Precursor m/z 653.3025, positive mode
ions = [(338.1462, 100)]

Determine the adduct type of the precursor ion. [2M+Na]+. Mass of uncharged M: 315.1558. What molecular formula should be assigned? C15H20F3N3O. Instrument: Bruker timsTOF Pro 2. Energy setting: stepped 20/40/60 eV. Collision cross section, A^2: 268.0.
